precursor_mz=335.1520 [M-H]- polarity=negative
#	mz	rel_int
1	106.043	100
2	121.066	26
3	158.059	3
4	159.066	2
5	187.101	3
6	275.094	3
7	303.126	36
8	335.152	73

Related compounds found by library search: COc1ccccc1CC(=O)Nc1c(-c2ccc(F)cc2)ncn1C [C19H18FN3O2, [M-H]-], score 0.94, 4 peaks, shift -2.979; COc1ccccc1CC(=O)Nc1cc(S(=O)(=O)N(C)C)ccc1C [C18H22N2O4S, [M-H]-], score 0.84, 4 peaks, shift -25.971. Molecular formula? C19H20N4O2. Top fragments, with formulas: 303.126 C18H15N4O-, 121.066 C8H9O-. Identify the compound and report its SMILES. CCn1cnnc1-c1cccc(NC(=O)Cc2ccccc2OC)c1. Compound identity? N-[3-(4-ethyl-4H-1,2,4-triazol-3-yl)phenyl]-2-(2-methoxyphenyl)acetamide. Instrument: Bruker timsTOF Pro 2. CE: 20/40/60 eV combined. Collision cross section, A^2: 184.1.
